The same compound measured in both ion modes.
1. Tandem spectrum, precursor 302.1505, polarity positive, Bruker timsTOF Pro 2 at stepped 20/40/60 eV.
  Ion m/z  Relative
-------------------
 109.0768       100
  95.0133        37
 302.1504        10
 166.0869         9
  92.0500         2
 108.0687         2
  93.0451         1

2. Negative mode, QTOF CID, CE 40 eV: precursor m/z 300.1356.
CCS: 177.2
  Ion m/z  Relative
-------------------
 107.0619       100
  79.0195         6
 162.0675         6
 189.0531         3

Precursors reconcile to 301.1432 from 302.1505 as [M+H]+; 301.1429 from 300.1356 as [M-H]-.
1. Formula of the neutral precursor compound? C16H19N3O3
2. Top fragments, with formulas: from the [M+H]+ precursor, 166.0869 C9H12NO2+, 109.0768 C6H9N2+, 95.0133 C5H3O2+
3. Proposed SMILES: Cc1cc(NC(=O)C(NC(=O)c2ccco2)C(C)C)ccn1
